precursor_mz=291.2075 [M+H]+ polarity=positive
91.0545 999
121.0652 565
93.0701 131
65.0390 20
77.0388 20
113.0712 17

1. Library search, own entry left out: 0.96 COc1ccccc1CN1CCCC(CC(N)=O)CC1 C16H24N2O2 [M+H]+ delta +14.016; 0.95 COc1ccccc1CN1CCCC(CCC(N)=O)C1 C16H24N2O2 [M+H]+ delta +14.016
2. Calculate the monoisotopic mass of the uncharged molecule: 290.1994
3. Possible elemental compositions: C14H27FN2O3 (-1.2 ppm), C17H26N2O2 (+2.7 ppm), C10H23FN8O (+8.1 ppm), C12H24F2N6 (-9.7 ppm); 9 CHNOPSFCl formulas within 10 ppm
4. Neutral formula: C17H26N2O2
5. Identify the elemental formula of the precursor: C17H27N2O2+
6. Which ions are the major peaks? 121.0652 C8H9O+, 93.0701 C7H9+, 91.0545 C7H7+
7. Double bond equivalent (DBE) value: 6
8. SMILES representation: c1(OC)ccccc1CN(C)C1CCN(C(C)(C)C)C1=O
9. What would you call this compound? 1-tert-butyl-3-{[(2-methoxyphenyl)methyl](methyl)amino}pyrrolidin-2-one
10. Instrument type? Bruker timsTOF Pro 2
11. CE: 40 eV
12. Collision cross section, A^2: 169.6
